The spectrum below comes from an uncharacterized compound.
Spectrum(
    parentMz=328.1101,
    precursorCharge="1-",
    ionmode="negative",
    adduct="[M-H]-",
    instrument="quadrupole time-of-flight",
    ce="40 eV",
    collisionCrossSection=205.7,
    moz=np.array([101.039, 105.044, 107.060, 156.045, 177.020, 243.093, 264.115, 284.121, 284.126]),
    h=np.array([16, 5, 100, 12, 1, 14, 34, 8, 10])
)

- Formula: C17H16FN3O3
- Resolved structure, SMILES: Cc1ncc(C(=O)N2CCc3cc(F)c(C(=O)O)cc3C2)c(C)n1
